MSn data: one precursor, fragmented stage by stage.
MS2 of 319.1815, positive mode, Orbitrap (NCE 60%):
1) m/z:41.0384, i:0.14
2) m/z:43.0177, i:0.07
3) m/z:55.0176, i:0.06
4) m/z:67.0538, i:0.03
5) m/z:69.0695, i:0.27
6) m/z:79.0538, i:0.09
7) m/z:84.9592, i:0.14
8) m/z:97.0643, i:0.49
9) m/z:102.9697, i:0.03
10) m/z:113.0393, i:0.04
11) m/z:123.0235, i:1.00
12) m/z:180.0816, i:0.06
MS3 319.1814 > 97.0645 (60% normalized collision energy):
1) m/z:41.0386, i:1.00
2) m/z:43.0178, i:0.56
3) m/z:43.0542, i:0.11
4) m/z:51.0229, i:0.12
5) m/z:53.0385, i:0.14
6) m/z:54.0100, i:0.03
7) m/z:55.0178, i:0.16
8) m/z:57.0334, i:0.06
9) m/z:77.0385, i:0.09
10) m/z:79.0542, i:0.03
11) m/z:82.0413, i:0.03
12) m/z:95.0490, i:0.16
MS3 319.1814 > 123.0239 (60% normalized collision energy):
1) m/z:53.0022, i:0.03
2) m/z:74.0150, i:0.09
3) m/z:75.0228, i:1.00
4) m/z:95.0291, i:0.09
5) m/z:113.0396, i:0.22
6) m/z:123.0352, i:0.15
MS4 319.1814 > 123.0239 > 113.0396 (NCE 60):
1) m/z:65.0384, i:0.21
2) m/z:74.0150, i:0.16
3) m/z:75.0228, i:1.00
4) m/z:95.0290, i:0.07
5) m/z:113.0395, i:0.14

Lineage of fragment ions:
C18H24FN2O2+ -(C12H15FN2O)-> C6H9O+
C18H24FN2O2+ -(C11H20N2O)-> C7H4FO+
Selected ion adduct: [M+H]+. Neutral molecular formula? C18H23FN2O2. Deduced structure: CC1(C)CC1C(=O)N1CCCN(C(=O)c2ccc(F)cc2)CC1.
